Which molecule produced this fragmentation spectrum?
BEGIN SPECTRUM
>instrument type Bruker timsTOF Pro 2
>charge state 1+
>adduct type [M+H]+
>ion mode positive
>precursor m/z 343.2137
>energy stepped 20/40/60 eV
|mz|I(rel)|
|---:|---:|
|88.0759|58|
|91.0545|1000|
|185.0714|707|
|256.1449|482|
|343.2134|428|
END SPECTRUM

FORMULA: C19H26N4O2
SMILES: CC(C)(CNC(=O)c1cnn(Cc2ccccc2)c1)N1CCOCC1
NAME: 1-benzyl-N-[2-methyl-2-(morpholin-4-yl)propyl]-1H-pyrazole-4-carboxamide
